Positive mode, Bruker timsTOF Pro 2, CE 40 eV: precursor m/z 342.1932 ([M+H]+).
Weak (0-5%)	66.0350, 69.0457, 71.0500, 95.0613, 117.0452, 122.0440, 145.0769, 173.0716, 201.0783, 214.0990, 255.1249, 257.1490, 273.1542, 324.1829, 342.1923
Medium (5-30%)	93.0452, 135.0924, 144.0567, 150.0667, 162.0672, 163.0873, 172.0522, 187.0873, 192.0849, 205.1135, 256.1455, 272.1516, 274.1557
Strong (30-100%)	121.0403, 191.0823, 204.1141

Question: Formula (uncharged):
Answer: C18H23N5O2
Question: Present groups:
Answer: amide; pyridine; piperidine; pyrazole
Question: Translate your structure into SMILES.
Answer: CC(C)C(=O)Nc1cc(C(=O)N2CCC(n3cccn3)CC2)ccn1
